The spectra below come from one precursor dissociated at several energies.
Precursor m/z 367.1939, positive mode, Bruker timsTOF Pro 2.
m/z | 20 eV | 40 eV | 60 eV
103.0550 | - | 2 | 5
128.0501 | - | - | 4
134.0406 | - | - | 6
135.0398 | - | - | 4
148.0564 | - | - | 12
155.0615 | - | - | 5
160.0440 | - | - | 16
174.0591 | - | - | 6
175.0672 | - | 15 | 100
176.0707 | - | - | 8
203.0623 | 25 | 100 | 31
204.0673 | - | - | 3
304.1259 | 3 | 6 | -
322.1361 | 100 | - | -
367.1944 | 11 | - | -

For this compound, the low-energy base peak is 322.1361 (C19H17FN3O+) and the high-energy base peak is 175.0672 (C10H8FN2+).
ADDUCT: [M+H]+
FRAGMENTS: 322.1361 C19H17FN3O+; 203.0623 C11H8FN2O+; 175.0672 C10H8FN2+; 160.0440 C9H5FN2+
FORMULA: C21H23FN4O
SMILES: c1c(F)cc(C(=O)NCC(c2ccccc2)N(C)C)c2nc(C)c(C)nc12
